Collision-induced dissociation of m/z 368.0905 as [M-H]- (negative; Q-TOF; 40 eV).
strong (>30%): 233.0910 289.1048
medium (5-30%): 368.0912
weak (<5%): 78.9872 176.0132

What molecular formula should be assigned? C13H18F3N3O4S
Major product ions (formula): 289.1048 C12H14F3N3O2-
Contained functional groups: amide; sulfone; trifluoromethyl
Top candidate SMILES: CS(=O)(=O)Cc1noc(NC(=O)CC2CCC(C(F)(F)F)CC2)n1
